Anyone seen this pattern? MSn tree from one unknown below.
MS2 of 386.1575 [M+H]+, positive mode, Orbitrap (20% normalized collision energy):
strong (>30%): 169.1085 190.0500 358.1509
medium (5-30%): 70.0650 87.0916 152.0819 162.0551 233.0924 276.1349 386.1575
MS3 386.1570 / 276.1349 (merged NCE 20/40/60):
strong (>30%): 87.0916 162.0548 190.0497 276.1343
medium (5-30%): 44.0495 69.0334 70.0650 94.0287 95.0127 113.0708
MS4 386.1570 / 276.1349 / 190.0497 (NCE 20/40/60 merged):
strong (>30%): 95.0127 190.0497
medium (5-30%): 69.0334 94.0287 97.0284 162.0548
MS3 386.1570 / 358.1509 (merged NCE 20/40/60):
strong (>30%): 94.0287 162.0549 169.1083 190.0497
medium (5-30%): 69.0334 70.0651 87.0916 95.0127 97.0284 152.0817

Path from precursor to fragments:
C17H20N7O4+, minus C3H2N4O gives C14H18N3O3+, minus C4H10N2 gives C10H8NO3+
C17H20N7O4+, minus N2 gives C17H20N5O4+
1. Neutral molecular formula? C17H19N7O4
2. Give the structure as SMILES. Cc1oc(-c2ccco2)nc1CC(=O)N1CCN(C(=O)Cn2cnnn2)CC1
